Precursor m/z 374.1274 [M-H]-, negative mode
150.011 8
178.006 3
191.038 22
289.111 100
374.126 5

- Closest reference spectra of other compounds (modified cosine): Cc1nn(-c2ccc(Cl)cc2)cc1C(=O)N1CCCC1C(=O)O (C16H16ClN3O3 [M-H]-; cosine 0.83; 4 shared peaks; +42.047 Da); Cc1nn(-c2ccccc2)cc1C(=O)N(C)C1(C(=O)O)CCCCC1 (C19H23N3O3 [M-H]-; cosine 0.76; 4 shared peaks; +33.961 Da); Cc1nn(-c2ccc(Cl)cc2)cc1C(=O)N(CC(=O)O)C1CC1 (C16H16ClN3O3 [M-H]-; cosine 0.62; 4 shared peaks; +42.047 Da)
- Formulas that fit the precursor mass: C17H24ClF2N3S (-0.2 ppm), C19H22ClN3O3 (-0.8 ppm), C11H26ClN5O5S (+1.0 ppm), C10H26N5O6PS (+1.4 ppm), C16H22FNO8 (+4.6 ppm); 96 CHNOPSFCl formulas within 10 ppm
- Determine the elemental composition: C19H22ClN3O3
- Main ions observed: 191.038 C10H8ClN2-
- Proposed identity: 3-{1-[1-(4-chlorophenyl)-3-methyl-1H-pyrazole-4-carbonyl]piperidin-3-yl}propanoic acid
- In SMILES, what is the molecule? Cc1nn(-c2ccc(Cl)cc2)cc1C(=O)N1CCCC(CCC(=O)O)C1
- Which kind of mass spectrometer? Bruker timsTOF Pro 2
- Which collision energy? 40 eV
- CCS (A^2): 260.8
